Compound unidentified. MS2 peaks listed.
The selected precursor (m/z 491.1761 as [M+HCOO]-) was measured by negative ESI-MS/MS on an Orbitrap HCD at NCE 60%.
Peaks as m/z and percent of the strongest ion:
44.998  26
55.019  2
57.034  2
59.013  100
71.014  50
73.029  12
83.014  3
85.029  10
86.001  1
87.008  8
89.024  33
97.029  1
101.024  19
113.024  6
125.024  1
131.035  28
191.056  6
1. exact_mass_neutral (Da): 446.1788
2. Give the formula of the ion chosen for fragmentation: C21H31O13-
3. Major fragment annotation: 131.035 C5H7O4-; 89.024 C3H5O3-; 71.014 C3H3O2-; 59.013 C2H3O2-; 44.998 CHO2-
4. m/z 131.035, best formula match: C5H7O4-
5. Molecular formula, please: C20H30O11
6. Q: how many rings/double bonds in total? 6
7. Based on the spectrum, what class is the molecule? Carbohydrates and carbohydrate conjugates
8. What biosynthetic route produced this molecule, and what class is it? Shikimates and Phenylpropanoids > Phenylethanoids (C6-C2) > Phenylethanoids
9. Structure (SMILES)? COc1ccc(CCOC2OC(COC3OCC(O)C(O)C3O)C(O)C(O)C2O)cc1
10. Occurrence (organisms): Rhodiola rosea, Rhodiola heterodonta
